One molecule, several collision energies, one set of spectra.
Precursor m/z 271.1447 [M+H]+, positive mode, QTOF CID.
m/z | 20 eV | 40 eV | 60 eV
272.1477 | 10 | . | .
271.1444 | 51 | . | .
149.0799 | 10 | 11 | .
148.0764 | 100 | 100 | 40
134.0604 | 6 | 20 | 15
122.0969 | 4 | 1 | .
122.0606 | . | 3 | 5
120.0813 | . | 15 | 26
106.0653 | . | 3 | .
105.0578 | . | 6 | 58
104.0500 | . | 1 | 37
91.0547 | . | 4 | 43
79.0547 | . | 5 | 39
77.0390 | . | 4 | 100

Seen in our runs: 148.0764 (C9H10NO+) tops the low-energy scan, 77.0390 (C6H5+) tops the high-energy scan.
Peak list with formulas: 148.0764 C9H10NO+; 134.0604 C8H8NO+; 120.0813 C8H10N+; 105.0578 C7H7N+; 104.0500 C7H6N+; 91.0547 C7H7+; 79.0547 C6H7+; 77.0390 C6H5+. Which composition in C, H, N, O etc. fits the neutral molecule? C16H18N2O2. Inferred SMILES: COc1ccc(NC(=O)c2ccc(N(C)C)cc2)cc1.
